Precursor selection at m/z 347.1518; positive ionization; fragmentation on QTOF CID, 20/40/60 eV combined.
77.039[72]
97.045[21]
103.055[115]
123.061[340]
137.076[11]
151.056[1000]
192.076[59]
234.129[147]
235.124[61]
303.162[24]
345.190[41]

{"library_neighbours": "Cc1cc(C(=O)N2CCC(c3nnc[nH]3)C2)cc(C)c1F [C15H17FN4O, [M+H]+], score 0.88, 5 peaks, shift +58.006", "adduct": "[M+H]+", "neutral_mass": "346.1441", "formula": "C17H19FN4O3", "diagnostic_ions": "77.039 = phenyl", "rdbe": "10", "smiles": "n1nn(C2CCN(C(=O)c3cc(C)c(F)c(C)c3)CC2)cc1C(=O)O"}
